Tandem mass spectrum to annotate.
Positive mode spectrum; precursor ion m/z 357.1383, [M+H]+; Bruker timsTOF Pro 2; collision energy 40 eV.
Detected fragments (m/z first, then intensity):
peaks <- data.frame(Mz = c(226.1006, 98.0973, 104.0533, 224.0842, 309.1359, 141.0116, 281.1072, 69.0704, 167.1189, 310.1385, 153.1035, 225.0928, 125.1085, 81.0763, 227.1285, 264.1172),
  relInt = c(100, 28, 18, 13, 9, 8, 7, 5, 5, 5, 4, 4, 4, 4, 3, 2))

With [M+H]+ as the ion type, we get M = 357.1383 - 1.0073 = 356.1310.
formula_candidates=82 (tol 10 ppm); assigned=C17H25ClN2O2S; error=-4.2 ppm; rdbe=6
Explaining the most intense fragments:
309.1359 C16H22ClN2O2+, loss of methanethiol (CH4S)
226.1006 C12H17ClNO+, loss of C5H9NOS
224.0842 C12H15ClNO+, loss of C5H11NOS
167.1189 C9H15N2O+, loss of C8H11ClOS
104.0533 C4H10NS+, loss of C13H16ClNO2
98.0973 C6H12N+, loss of C11H14ClNO2S
69.0704 C5H9+, loss of C12H17ClN2O2S
These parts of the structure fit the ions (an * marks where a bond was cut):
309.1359 *CCC(N)C(=O)N1CCCC(COc2ccccc2Cl)C1
226.1006 *N1CCCC(COc2ccccc2Cl)C1
224.0842 *N1CCCC(COc2ccccc2Cl)C1
104.0533 *C(N)CCSC
So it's CSCCC(N)C(=O)N1CCCC(COc2ccccc2Cl)C1, which fits C17H25ClN2O2S.
The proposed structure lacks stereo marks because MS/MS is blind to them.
